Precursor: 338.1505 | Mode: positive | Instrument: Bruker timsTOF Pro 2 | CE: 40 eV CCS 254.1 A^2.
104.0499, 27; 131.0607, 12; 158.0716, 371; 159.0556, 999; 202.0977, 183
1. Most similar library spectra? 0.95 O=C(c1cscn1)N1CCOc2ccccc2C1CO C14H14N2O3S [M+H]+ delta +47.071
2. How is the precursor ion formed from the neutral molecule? [M+H]+
3. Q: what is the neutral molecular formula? C19H19N3O3
4. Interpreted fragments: 202.0977 C11H12N3O+; 159.0556 C9H7N2O+; 158.0716 C9H8N3+
5. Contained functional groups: amide; alcohol; benzene ring; pyrazole
6. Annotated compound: [4-(1-methyl-1H-indazole-3-carbonyl)-2,3,4,5-tetrahydro-1,4-benzoxazepin-5-yl]methanol
7. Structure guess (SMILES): Cn1nc(C(=O)N2CCOc3ccccc3C2CO)c2ccccc21
